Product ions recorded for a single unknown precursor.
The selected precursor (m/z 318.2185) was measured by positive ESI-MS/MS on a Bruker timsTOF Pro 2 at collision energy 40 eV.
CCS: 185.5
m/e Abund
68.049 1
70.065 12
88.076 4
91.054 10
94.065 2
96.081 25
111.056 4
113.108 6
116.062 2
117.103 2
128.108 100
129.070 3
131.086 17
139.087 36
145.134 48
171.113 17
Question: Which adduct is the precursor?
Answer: [M+H]+
Question: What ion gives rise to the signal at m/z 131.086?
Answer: C10H11+
Question: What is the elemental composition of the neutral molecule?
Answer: C18H27N3O2
Question: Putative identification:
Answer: 1-[1-(2-methoxyethyl)pyrrolidin-3-yl]-3-(3-phenylcyclobutyl)urea
Question: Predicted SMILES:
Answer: COCCN1CCC(NC(=O)NC2CC(c3ccccc3)C2)C1
